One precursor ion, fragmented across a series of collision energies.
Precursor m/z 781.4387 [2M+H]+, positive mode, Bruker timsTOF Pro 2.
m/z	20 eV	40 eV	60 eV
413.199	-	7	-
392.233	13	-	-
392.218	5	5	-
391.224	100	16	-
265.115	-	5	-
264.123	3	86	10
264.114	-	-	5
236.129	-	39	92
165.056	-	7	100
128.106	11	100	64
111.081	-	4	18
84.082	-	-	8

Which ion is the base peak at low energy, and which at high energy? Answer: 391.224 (C21H31N2O5+) and 165.056 (C9H9O3+), respectively.
Can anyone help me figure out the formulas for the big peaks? 391.224 C21H31N2O5+, 264.123 C14H18NO4+, 236.129 C13H18NO3+, 165.056 C9H9O3+, 128.106 C7H14NO+, 111.081 C7H11O+. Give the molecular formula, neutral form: C21H30N2O5. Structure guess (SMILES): COc1cc(OC)cc(C(=O)NC(C(=O)NC2CC3OCCCC23)C(C)C)c1.
